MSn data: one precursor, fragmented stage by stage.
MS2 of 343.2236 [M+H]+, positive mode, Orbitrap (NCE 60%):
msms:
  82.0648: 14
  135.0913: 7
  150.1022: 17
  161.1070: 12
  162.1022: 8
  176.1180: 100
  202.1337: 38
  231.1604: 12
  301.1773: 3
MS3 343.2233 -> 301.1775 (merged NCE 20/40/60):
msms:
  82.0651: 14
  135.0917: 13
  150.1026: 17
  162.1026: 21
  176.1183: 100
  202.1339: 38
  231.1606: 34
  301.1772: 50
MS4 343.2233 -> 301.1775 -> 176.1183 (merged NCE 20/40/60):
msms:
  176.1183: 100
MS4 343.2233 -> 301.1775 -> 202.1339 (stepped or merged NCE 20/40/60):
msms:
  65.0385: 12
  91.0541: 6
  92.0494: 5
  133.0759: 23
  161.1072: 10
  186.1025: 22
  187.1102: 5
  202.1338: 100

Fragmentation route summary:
C18H27N6O+ -(C3H6)-> C15H21N6O+ -(C5H7N3O)-> C10H14N3+
C18H27N6O+ -(C3H6)-> C15H21N6O+ -(C3H5N3O)-> C12H16N3+
1. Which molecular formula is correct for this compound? C18H26N6O
2. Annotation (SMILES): Cc1nc2c(c(N3CCN(Cc4nc(C(C)C)no4)CC3)n1)CCC2
